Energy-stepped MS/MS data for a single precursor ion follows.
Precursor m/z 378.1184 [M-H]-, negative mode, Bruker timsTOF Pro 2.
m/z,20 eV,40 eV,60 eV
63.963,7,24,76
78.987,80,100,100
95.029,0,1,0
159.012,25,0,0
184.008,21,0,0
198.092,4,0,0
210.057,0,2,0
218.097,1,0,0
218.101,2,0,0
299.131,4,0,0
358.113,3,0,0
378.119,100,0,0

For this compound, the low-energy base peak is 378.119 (C19H21FNO4S-) and the high-energy base peak is 78.987 (CH3O2S-).
{"formula": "C19H22FNO4S", "smiles": "CS(=O)(=O)Cc1ccc(C(=O)NC(c2ccccc2F)C2CCCC2)o1"}
